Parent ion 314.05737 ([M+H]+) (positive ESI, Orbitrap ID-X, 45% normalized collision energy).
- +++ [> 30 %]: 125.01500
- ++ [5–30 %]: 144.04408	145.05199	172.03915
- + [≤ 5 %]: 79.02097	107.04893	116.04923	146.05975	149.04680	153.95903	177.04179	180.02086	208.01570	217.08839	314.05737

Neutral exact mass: 313.0506. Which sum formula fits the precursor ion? C17H13ClNO3+. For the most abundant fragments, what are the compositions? 172.03915 C10H6NO2+; 145.05199 C9H7NO+; 144.04408 C9H6NO+; 125.01500 C7H6Cl+. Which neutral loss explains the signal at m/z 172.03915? C7H7ClO. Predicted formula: C17H12ClNO3. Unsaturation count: 12. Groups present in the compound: ester, benzene ring, pyridine, aryl chloride. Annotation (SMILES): O=C(OCc1ccc(Cl)cc1)c1cc(=O)[nH]c2ccccc12.
